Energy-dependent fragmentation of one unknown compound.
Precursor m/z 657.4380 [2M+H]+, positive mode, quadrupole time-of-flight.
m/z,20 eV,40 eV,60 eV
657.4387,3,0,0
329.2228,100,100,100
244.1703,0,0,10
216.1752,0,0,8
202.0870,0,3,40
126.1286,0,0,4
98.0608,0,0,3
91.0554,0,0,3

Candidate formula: C20H28N2O2
Can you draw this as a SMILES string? CCC1CCC(C)N(C(=O)c2ccc(CN3CCCC3=O)cc2)C1
